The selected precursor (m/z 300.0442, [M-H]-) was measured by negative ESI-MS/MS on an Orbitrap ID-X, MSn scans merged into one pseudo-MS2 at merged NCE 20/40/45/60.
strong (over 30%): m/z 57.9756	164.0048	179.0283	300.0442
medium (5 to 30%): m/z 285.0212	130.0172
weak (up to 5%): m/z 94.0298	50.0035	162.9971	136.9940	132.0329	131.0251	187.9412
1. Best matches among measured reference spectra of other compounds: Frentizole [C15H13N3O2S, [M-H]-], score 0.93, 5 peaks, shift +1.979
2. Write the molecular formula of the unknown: C14H11N3O3S
3. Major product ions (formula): 285.0212 C13H7N3O3S-, 179.0283 C8H7N2OS-, 164.0048 C7H4N2OS-, 94.0298 C5H4NO-
4. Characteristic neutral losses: CH3 (a methyl radical) to 285.0212
5. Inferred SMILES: COc1ccc2nc(Nc3ncccc3C(=O)O)sc2c1
